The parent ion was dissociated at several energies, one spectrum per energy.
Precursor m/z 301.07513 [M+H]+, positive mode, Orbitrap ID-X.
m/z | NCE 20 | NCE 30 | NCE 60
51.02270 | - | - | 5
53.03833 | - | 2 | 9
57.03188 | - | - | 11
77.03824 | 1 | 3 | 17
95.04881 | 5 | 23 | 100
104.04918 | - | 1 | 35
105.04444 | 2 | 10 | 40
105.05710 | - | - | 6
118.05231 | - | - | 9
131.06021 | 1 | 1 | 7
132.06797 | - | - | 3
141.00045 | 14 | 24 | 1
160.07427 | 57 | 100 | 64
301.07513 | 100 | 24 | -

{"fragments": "160.07427 C8H8N4+, 141.00045 C6H5O2S+, 77.03824 C6H5+", "formula": "C14H12N4O2S", "smiles": "n1(S(=O)(=O)c2ccccc2)nc(-c2ccccc2)nc1N"}
